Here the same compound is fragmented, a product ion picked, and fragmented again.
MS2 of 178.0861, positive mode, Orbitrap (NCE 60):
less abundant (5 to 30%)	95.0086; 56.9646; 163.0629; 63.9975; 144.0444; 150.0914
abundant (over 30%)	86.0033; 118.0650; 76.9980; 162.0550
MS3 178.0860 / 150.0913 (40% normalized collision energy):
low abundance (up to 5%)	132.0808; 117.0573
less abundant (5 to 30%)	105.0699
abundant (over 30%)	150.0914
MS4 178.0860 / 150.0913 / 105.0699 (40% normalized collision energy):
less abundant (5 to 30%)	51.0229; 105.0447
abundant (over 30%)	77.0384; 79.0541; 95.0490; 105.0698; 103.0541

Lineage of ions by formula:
C10H12NO2+, minus CO gives C9H12NO+, minus CH3NO gives C8H9+
Adduct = [M+H]+
Formula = C10H11NO2
Name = 1-methylindoline-6-carboxylic acid
Smiles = CN1CCc2ccc(C(=O)O)cc21
